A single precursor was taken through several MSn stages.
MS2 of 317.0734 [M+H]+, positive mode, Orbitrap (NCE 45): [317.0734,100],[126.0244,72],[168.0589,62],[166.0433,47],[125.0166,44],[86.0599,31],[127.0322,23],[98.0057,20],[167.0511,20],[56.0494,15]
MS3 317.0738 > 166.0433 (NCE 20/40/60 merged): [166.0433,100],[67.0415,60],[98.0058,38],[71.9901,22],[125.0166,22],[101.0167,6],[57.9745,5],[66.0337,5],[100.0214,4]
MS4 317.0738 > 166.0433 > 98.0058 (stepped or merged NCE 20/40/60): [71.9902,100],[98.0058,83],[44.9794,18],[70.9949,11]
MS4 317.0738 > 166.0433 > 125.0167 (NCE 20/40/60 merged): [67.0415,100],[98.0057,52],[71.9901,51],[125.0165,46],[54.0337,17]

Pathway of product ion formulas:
C11H17N4O3S2+ -(C4H9NO3S)-> C7H8N3S+ -(C3H4N2)-> C4H4NS+
C11H17N4O3S2+ -(C4H9NO3S)-> C7H8N3S+ -(C2H3N)-> C5H5N2S+
Formula: C11H16N4O3S2
Smiles: CCc1nc2sc(C)nn2c1S(=O)(=O)N1CCOCC1
Name: 4-({6-ETHYL-2-METHYLIMIDAZO[2,1-B][1,3,4]THIADIAZOL-5-YL}SULFONYL)MORPHOLINE
